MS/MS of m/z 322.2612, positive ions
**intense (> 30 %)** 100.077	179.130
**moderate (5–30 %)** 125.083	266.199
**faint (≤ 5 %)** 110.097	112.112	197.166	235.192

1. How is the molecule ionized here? [M+H]+
2. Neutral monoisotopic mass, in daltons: 321.2529
3. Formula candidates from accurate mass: C15H36N3O2P (-1.8 ppm), C16H36ClN3O (-2.4 ppm), C17H31N5O (+3.3 ppm), C14H35N5OS (-7.2 ppm), C16H35NO5 (+7.5 ppm); 6 CHNOPSFCl formulas within 10 ppm
4. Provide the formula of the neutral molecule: C17H31N5O
5. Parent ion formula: C17H32N5O+
6. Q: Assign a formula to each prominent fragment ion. 266.199 C13H24N5O+, 235.192 C13H23N4+, 179.130 C9H15N4+, 125.083 C5H9N4+, 100.077 C5H10NO+
7. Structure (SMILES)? CC(C)(C)n1ncnc1CN1CCCC(CN2CCOCC2)C1
8. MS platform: Bruker timsTOF Pro 2
9. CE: 40 eV
10. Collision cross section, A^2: 178.5
